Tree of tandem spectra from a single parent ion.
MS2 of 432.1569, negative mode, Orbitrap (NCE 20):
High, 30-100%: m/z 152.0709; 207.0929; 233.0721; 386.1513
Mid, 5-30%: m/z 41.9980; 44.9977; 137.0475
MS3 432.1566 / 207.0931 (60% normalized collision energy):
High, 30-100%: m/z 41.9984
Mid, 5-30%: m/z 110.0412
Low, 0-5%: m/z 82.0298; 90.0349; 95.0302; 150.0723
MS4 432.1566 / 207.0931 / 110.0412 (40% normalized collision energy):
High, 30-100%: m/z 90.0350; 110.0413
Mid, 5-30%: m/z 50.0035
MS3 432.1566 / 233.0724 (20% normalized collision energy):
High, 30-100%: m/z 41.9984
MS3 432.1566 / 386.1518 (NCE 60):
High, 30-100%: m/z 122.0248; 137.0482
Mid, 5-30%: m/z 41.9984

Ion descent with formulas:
C21H23FN3O6-, minus CH2O2 gives C20H21FN3O4-
ADDUCT: [M+HCOO]-
FORMULA: C20H22FN3O4
SMILES: COc1cccc(NC(=O)NCC2CC(=O)N(c3ccc(F)cc3)C2)c1OC
